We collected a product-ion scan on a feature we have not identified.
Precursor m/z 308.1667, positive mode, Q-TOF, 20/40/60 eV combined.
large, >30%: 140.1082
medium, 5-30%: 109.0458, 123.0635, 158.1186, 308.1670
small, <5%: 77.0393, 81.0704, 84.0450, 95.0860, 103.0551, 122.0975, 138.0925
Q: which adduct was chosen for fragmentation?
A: [M+H]+
Q: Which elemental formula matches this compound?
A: C17H22FNO3
Q: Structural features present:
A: carboxylic acid; amide; benzene ring; piperidine; aryl fluoride
Q: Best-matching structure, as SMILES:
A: N1(C(=O)CCc2ccc(F)cc2)CCCCC1CCC(=O)O
